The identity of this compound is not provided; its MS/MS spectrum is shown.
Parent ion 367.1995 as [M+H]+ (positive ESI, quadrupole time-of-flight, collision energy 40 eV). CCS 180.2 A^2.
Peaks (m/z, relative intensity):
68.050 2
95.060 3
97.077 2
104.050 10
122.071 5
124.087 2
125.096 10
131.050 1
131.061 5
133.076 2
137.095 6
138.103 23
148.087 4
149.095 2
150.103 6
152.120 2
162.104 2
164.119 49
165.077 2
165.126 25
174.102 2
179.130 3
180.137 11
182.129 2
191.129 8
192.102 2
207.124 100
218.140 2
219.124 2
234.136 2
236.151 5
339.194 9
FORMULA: C18H22N8O
GROUPS: amide, benzene ring
SMILES: CC(C)c1nnc2n1CC(NC(=O)Cn1nnc(-c3ccccc3)n1)CC2
